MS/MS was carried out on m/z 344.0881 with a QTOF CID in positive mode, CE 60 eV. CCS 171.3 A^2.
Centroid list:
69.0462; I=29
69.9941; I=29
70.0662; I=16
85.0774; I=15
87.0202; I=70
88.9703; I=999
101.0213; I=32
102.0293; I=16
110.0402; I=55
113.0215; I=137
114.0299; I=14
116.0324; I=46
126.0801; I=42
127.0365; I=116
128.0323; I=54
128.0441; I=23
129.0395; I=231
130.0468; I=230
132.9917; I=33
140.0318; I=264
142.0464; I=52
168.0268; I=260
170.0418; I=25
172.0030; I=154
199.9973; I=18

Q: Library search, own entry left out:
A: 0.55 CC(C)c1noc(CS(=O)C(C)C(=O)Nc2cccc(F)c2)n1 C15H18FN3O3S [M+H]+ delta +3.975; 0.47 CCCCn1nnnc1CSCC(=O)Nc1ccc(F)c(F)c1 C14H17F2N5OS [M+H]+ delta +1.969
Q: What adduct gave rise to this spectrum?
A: [M+H]+
Q: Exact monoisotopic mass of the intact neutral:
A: 343.0802
Q: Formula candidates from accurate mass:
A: C14H15F2N3O3S (+1.8 ppm), C13H20ClF2NO3S (-3.6 ppm), C8H16F2N7O2PS (+4.8 ppm), C11H13F4N3O5 (+4.9 ppm), C10H17ClF2N5O2P (+9.3 ppm); 91 CHNOPSFCl formulas within 10 ppm
Q: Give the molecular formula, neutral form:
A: C14H15F2N3O3S
Q: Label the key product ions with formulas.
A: 168.0268 C8H7FNS+, 142.0464 C7H6F2N+, 140.0318 C7H4F2N+, 130.0468 C6H6F2N+, 128.0323 C6H4F2N+, 126.0801 C6H10N2O+, 110.0402 C6H5FN+, 88.9703 C2HO2S+
Q: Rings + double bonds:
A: 8
Q: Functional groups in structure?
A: amide, benzene ring, aryl fluoride
Q: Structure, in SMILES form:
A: CC(C)c1noc(CS(=O)CC(=O)Nc2ccc(F)c(F)c2)n1
Q: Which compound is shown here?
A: N-(3,4-difluorophenyl)-2-{[3-(propan-2-yl)-1,2,4-oxadiazol-5-yl]methanesulfinyl}acetamide
